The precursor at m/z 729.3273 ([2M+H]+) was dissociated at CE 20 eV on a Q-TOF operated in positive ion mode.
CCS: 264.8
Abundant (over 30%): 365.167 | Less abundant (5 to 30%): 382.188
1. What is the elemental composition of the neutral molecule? C19H22F2N2O3
